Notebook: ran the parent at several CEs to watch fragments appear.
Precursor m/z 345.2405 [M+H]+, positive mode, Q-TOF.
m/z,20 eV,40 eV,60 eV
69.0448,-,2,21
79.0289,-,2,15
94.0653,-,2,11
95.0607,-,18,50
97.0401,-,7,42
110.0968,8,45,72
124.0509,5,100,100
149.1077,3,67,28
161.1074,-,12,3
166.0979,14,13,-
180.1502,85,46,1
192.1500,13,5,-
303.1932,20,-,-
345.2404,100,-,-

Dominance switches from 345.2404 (C18H29N6O+) to 124.0509 (C5H6N3O+) across the collision energy range.
Fragments: 303.1932 C15H23N6O+; 192.1500 C11H18N3+; 180.1502 C10H18N3+; 166.0979 C8H12N3O+; 161.1074 C10H13N2+; 149.1077 C9H13N2+; 124.0509 C5H6N3O+; 110.0968 C7H12N+
Formula: C18H28N6O
Smiles: CC(C)Oc1nccnc1NCC1CCCN(C)C1c1ccnn1C
Name: N-{[(2R,3S)-1-methyl-2-(1-methyl-1H-pyrazol-5-yl)piperidin-3-yl]methyl}-3-(propan-2-yloxy)pyrazin-2-amine
